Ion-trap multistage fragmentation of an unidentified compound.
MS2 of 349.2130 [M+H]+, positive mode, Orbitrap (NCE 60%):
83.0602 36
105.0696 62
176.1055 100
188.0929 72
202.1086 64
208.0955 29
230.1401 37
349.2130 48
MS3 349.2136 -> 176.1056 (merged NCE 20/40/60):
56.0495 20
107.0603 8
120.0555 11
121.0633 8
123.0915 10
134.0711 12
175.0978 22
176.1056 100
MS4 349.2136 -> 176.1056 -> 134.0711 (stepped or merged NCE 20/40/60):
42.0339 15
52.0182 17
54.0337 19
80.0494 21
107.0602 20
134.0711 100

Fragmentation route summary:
C20H25N6+ -(C11H13N2)-> C9H12N4+ -(C2H4N)-> C7H8N3+
1. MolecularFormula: C20H24N6
2. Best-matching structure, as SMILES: Cc1nccn1-c1cc(N2CCN(CCc3ccccc3)CC2)ncn1
3. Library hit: 4-(2-methyl-1H-imidazol-1-yl)-6-[4-(2-phenylethyl)piperazin-1-yl]pyrimidine
